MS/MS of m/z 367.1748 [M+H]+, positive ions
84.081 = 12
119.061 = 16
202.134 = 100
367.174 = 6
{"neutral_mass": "366.1667", "candidate_formulas": "C18H21F3N4O (+2.1 ppm), C18H24F2N4S (-4.0 ppm), C8H25ClF2N10S (+9.4 ppm), C10H23FN10O2S (-9.5 ppm); 68 CHNOPSFCl formulas within 10 ppm", "formula": "C18H21F3N4O", "fragments": "202.134 C12H16N3+; 119.061 C7H7N2+; 84.081 C5H10N+", "smiles": "O=C(NC1CC(C(F)(F)F)C1)N1CCCCC1c1nc2ccccc2[nH]1", "name": "2-(1H-1,3-benzodiazol-2-yl)-N-[3-(trifluoromethyl)cyclobutyl]piperidine-1-carboxamide", "instrument": "Bruker timsTOF Pro 2", "collision_energy": "20 eV", "ccs": "190.6"}
